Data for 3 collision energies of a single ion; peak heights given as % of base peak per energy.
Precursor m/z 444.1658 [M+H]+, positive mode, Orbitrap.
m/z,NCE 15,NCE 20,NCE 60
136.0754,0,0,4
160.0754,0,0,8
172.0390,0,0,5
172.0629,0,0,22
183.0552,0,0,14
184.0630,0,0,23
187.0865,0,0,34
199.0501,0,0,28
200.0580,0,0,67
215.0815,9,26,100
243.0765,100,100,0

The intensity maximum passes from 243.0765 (C13H11N2O3+) at low energy to 215.0815 (C12H11N2O2+) at high energy.
Formula	C24H21N5O4
Smiles	COc1ccccc1-c1ccc(=O)n(CC(=O)Nc2ccccc2-c2ccc(=O)n(C)n2)n1
